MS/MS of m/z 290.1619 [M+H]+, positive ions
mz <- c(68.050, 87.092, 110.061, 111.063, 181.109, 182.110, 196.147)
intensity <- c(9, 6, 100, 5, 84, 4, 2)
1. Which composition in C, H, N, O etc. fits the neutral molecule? C14H19N5O2
2. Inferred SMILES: Cc1noc(C)c1CN1CCN(C(=O)c2cn[nH]c2)CC1
3. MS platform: Bruker timsTOF Pro 2
4. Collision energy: 20 eV
5. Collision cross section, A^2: 173.0
